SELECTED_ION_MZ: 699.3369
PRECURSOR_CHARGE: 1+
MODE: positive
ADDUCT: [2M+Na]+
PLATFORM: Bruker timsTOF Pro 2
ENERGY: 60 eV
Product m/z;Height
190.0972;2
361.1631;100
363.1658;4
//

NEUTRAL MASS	338.1743
FORMULA	C19H22N4O2
FRAGMENTS	361.1631 C19H22N4NaO2+
SMILES	Cc1ccc2c(CC(=O)N3CCCC(c4noc(C)n4)C3)c[nH]c2c1
